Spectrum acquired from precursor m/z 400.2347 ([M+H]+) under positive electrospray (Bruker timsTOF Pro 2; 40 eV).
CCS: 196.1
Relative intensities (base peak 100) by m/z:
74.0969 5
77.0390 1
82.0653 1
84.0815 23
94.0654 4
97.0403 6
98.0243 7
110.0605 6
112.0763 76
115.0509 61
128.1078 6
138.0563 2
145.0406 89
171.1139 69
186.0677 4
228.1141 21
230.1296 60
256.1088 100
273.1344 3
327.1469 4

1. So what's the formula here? C21H29N5O3
2. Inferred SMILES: CCC(C)NC(=O)CCNC(=O)N1CCC(c2nc(-c3ccccc3)no2)CC1
